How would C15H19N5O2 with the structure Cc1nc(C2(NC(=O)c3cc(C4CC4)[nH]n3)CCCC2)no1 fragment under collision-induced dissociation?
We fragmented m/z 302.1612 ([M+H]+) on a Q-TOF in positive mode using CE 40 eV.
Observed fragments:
135.056 = 100 / 109.077 = 11 / 77.039 = 10 / 84.081 = 5 / 67.055 = 3
Collision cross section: 172.3
